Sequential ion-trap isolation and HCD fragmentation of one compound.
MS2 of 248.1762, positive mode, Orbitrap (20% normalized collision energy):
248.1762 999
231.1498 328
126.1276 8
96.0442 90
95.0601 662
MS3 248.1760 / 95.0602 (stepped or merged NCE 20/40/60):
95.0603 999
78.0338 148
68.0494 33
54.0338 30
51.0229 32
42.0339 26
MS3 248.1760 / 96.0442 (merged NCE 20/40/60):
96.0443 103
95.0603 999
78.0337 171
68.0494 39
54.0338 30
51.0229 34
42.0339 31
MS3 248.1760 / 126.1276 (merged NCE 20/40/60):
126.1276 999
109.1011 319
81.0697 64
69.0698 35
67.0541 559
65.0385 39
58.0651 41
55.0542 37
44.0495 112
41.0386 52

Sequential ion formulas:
C14H22N3O+, minus C9H15NO gives C5H7N2+
C14H22N3O+, minus C9H16N2 gives C5H6NO+
C14H22N3O+, minus C6H6N2O gives C8H16N+
{"adduct": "[M+H]+", "formula": "C14H21N3O", "smiles": "CC(N)C1CCC(C(=O)Nc2ccncc2)CC1"}
